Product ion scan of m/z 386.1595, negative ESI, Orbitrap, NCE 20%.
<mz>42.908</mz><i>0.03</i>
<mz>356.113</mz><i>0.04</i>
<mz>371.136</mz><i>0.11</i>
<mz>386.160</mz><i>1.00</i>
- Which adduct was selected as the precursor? [M-H]-
- Which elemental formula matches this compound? C21H25NO6
- Functional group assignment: ester, amide, methoxy, benzene ring
- Proposed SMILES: COc1cc(C(=O)Nc2ccc(C(=O)OCC(C)C)cc2)cc(OC)c1OC
